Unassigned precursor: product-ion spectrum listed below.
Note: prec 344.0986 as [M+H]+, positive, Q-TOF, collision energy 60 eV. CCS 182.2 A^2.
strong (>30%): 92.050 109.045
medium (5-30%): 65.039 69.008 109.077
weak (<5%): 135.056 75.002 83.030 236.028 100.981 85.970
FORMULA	C16H14FN5OS
SMILES	O=C(NCc1ccccn1)Nc1nnc(Cc2ccc(F)cc2)s1
